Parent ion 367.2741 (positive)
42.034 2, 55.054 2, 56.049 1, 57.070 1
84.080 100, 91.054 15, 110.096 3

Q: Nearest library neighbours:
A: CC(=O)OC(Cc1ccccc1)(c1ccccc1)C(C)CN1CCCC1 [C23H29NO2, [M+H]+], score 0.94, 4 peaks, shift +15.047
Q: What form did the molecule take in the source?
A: [M+H]+
Q: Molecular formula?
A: C24H34N2O
Q: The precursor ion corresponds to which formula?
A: C24H35N2O+
Q: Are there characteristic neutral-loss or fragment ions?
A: 91.054 = benzyl/tropylium
Q: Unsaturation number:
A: 9
Q: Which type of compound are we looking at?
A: Benzenoids > Benzene and substituted derivatives > Phenylmethylamines
Q: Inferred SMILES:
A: CC(C)COCC(CN(Cc1ccccc1)c1ccccc1)N1CCCC1
Q: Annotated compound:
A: bepridil
Q: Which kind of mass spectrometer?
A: Orbitrap ID-X
Q: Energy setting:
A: NCE 60
